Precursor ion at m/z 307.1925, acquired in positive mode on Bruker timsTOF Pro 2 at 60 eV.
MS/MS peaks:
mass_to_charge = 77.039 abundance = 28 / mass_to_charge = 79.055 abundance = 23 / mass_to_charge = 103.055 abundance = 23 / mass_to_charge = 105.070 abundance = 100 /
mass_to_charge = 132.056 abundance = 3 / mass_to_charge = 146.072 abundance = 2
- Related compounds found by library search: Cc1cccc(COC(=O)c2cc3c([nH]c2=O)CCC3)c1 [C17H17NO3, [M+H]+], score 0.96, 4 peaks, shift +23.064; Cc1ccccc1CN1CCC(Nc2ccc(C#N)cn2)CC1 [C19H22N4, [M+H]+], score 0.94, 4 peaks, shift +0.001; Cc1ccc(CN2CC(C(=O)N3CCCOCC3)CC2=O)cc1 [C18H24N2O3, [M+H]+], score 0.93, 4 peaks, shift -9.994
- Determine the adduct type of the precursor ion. [M+H]+
- Formulas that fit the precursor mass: C19H22N4 (+2.5 ppm), C11H26N6O2S (+4.7 ppm), C13H24F2N4O2 (-4.9 ppm); 17 CHNOPSFCl formulas within 10 ppm
- Give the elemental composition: C19H22N4
- Elemental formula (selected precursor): C19H23N4+
- Neutral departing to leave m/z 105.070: C11H14N4
- Assigned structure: Cc1ccc(CN2CCCN(c3ncccc3C#N)CC2)cc1
